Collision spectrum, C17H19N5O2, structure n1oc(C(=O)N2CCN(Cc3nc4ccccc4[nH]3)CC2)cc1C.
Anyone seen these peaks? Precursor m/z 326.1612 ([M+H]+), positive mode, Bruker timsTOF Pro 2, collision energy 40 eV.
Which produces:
**Minor (below 5%)** 97.0763 / 98.0606 / 99.0922 / 196.1087
**Intermediate (5-30%)** 82.0290 / 98.0846 / 104.0501 / 110.0244 / 179.0819
**Dominant (above 30% of base peak)** 131.0611 / 153.0666 / 208.1087
Collision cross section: 176.7
